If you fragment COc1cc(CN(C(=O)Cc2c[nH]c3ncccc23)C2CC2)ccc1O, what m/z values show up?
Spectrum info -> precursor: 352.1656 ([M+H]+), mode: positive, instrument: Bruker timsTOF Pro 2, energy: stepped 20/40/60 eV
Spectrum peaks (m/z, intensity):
tall (above 30% of base peak) | 352.1660 [C20H22N3O3+], 132.0688 [C8H8N2+], 131.0609 [C8H7N2+]
medium (5-30%) | 216.1131 [C12H14N3O+], 159.0561 [C9H7N2O+], 137.0603 [C8H9O2+], 123.0445 [C7H7O2+]
short (below 5%) | 178.0863 [C10H12NO2+], 122.0367, 104.0502 [C7H6N+], 94.0418
